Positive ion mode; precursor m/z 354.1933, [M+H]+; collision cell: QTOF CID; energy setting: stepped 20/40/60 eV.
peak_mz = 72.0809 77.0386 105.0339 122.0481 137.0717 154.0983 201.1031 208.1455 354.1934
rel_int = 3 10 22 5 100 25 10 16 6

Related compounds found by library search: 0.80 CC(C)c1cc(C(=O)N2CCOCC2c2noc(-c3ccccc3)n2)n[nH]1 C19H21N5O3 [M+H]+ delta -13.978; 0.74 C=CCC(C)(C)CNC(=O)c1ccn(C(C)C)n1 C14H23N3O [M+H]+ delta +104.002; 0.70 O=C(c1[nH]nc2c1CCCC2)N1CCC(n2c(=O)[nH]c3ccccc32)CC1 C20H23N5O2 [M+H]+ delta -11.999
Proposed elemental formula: C19H23N5O2
What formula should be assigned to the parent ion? C19H24N5O2+
Main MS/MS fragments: 105.0339 C7H5O+; 77.0386 C6H5+
Please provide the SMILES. CCC(C)(NC(=O)c1ccccc1)c1noc(-c2cc(C(C)C)[nH]n2)n1
